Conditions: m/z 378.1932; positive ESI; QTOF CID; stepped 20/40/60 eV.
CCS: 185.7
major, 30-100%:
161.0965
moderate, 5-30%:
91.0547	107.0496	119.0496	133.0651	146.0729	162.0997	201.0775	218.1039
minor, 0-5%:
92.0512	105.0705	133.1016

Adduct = [M+H]+
Fragments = 218.1039 C10H12N5O+, 161.0965 C11H13O+, 119.0496 C8H7O+
Diagnostic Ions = 91.0547 = benzyl/tropylium
Formula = C21H23N5O2
Groups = urea; benzene ring; pyridine; pyrazole
Smiles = c1(Cn2ccc(NC(=O)NC3CC(C)(C)Oc4ccccc43)n2)ccncc1
